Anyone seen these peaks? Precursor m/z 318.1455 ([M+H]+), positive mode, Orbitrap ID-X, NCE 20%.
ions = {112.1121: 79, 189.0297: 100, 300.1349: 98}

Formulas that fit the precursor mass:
C9H19N9O2S (-0.1 ppm), C16H19N3O4 (+2.1 ppm), C17H15N7 (-2.1 ppm); 20 CHNOPSFCl formulas within 5 ppm
Which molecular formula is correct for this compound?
C16H19N3O4
Product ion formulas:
300.1349 C16H18N3O3+; 189.0297 C9H5N2O3+; 112.1121 C7H14N+
Annotated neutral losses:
H2O (water) to 300.1349
What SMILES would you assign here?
CC(C)(O)C1CCCN1C(=O)c1ccc2[nH]c(=O)c(=O)[nH]c2c1
